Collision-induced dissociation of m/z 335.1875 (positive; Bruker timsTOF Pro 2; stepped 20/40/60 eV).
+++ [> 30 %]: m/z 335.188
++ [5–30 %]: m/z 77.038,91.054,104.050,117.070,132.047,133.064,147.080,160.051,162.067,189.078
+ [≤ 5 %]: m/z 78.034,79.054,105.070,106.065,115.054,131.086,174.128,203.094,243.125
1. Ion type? [M+H]+
2. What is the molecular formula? C20H22N4O
3. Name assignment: 6-(3-benzylpiperidine-1-carbonyl)-1-methyl-1H-1,2,3-benzotriazole
4. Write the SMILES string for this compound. Cn1nnc2ccc(C(=O)N3CCCC(Cc4ccccc4)C3)cc21
